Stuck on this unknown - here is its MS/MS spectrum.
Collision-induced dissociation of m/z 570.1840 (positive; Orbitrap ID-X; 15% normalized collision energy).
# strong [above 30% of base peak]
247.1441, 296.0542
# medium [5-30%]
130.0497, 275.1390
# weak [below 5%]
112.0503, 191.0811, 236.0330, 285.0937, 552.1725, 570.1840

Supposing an [M+H]+ ion, M works out to 570.1840 - 1.0073 = 569.1767 Da.
292 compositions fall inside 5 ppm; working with C26H27F4N3O7 (-3.1 ppm; RDBE 13).
Going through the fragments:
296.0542 C11H10F4NO4+, loss of C15H18N2O3
275.1390 C15H19N2O3+, loss of C11H9F4NO4
247.1441 C14H19N2O2+, loss of C12H9F4NO5
130.0497 C5H8NO3+, loss of C21H20F4N2O4
Substructures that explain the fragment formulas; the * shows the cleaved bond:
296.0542 *NC(CC(=O)O)C(=O)COc1c(F)c(F)cc(F)c1F
275.1390 *C(=O)C(C)NC(=O)C(=O)Nc1ccccc1C(C)(C)C
247.1441 *C(C)NC(=O)C(=O)Nc1ccccc1C(C)(C)C
130.0497 *CC(=O)C(CC(=O)O)N*
Identification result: Emricasan (C26H27F4N3O7) with SMILES CC(NC(=O)C(=O)Nc1ccccc1C(C)(C)C)C(=O)NC(CC(=O)O)C(=O)COc1c(F)c(F)cc(F)c1F.
Positional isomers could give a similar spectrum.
